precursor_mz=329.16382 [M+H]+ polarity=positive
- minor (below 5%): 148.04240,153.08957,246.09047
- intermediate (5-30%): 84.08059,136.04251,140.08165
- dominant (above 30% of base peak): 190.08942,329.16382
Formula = C14H24N4O3S
Fragments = 190.08942 C8H16NO2S+, 140.08165 C6H10N3O+, 136.04251 C4H10NO2S+
Rdbe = 5
Smiles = CCCS(=O)(=O)N1CCCC(Oc2nccnc2N(C)C)C1
Instrument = Orbitrap ID-X
Collision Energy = 20% (normalized)
